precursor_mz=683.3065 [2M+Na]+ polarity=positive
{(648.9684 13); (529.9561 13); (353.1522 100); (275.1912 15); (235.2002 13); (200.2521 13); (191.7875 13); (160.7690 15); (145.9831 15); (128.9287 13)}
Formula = C18H22N2O4
Instrument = Bruker timsTOF Pro 2
Collision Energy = stepped 20/40/60 eV
Ccs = 241.7
